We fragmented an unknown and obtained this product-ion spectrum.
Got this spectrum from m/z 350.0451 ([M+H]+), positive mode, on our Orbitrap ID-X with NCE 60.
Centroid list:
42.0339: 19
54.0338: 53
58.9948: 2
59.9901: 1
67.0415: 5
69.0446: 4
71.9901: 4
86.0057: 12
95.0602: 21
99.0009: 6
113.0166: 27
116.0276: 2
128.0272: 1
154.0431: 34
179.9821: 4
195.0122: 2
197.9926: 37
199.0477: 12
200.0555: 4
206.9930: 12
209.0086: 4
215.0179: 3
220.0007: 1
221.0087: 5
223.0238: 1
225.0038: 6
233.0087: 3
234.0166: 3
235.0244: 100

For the [M+H]+ case the neutral comes to 350.0451 - 1.0073 = 349.0378 Da.
5 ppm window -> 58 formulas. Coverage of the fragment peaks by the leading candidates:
C11H12FN3O7S -0.5 ppm, 100%
C12H11ClF3N5S +0.7 ppm, 100%
C12H13F2N3O3S2 +3.4 ppm, 100%
Spectrum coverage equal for C12H11ClF3N5S and C11H12FN3O7S. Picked C12H11ClF3N5S, +0.7 ppm, RDBE 8.
Reading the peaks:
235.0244 C9H7ClF3N2+, loss of C3H5N3S
206.9930 C7H3ClF3N2+, loss of C5H9N3S
199.0477 C9H6F3N2+, loss of C3H6ClN3S
154.0431 C6H8N3S+, loss of C6H4ClF3N2
113.0166 C4H5N2S+, loss of C8H7ClF3N3
54.0338 C3H4N+, loss of C9H8ClF3N4S
42.0339 C2H4N+, loss of C10H8ClF3N4S
Annotated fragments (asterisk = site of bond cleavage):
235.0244 *CC(C*)Nc1ncc(C(F)(F)F)cc1Cl
206.9930 *C(*)Nc1ncc(C(F)(F)F)cc1Cl
154.0431 *C1CN(c2nnc(C)s2)C1
54.0338 *C1CN(*)C1
Match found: C12H11ClF3N5S / Cc1nnc(N2CC(Nc3ncc(C(F)(F)F)cc3Cl)C2)s1
